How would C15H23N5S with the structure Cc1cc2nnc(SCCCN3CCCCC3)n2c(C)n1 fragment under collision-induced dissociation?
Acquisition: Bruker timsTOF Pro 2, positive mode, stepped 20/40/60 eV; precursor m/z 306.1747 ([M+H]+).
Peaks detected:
strong (>30%): 98.0968 [C6H12N+] 126.1282 [C8H16N+] 221.0860 [C10H13N4S+] 306.1755 [C15H24N5S+]
medium (5-30%): 180.0486 [C7H8N4S+]
weak (<5%): 70.0651 [C4H8N+] 134.0719 193.0548 [C8H9N4S+]
CCS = 172.0
